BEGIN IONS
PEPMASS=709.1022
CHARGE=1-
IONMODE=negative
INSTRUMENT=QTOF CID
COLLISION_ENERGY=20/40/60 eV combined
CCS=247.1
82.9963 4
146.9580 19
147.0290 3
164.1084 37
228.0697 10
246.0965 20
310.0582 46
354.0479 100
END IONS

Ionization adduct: [2M-H]-
Ion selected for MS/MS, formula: C30H33N2O10S4-
Can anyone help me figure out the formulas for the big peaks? 354.0479 C15H16NO5S2-, 310.0582 C14H16NO3S2-, 164.1084 C10H14NO-
So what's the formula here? C15H17NO5S2
Assigned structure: CC(C)CN(c1cccc(O)c1)S(=O)(=O)c1cc(C(=O)O)cs1
What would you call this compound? 5-[(3-hydroxyphenyl)(2-methylpropyl)sulfamoyl]thiophene-3-carboxylic acid
